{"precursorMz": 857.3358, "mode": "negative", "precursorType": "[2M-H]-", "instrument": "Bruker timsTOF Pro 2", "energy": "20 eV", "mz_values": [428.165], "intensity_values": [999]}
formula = C22H27N3O4S
precursor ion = C44H53N6O8S2-
fragments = 428.165 C22H26N3O4S-
